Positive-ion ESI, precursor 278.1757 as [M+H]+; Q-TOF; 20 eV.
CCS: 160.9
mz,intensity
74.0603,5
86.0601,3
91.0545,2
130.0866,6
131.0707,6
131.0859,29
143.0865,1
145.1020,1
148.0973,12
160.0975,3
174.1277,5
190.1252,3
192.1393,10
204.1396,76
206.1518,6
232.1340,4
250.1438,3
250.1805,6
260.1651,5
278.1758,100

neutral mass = 277.1678
precursor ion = C16H24NO3+
fragments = 204.1396 C13H18NO+, 148.0973 C6H14NO3+, 131.0859 C10H11+
formula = C16H23NO3
groups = amide, benzene ring, morpholine
smiles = CCOCC(=O)N1CCOC(CCc2ccccc2)C1
